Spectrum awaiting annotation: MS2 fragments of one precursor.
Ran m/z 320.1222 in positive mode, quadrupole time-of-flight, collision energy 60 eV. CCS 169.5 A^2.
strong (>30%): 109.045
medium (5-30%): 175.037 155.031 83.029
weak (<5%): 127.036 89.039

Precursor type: [M+H]+. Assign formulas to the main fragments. 175.037 C8H6F3O+, 155.031 C8H5F2O+, 127.036 C7H5F2+. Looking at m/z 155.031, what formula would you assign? C8H5F2O+. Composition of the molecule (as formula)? C13H16F3N3O3. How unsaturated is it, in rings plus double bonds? 6. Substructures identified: amide; tertiary amine; benzene ring; trifluoromethyl. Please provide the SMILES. CN(CC(N)=O)CC(=O)NCc1ccccc1OC(F)(F)F. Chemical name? 2-[(carbamoylmethyl)(methyl)amino]-N-{[2-(trifluoromethoxy)phenyl]methyl}acetamide.
